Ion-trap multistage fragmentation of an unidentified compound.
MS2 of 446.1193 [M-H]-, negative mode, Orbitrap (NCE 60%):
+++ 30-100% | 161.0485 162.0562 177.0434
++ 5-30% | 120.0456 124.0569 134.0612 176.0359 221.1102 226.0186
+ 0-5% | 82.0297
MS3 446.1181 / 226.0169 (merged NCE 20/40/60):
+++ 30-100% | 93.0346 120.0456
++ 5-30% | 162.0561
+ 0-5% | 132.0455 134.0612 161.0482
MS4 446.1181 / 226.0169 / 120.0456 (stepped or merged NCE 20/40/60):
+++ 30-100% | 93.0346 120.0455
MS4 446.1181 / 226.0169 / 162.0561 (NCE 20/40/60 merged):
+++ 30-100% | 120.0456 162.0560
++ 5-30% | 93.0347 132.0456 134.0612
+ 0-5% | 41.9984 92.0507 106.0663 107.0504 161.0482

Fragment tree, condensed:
C21H21FN3O5S-, minus C12H13FN2O gives C9H8NO4S-, minus C2H2O3S gives C7H6NO-
C21H21FN3O5S-, minus C12H13FN2O gives C9H8NO4S-, minus O2S gives C9H8NO2-
formula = C21H22FN3O5S
smiles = Cc1ccc(NC(=O)C2CCCN2S(=O)(=O)c2cc3c(cc2C)NC(=O)CO3)cc1F
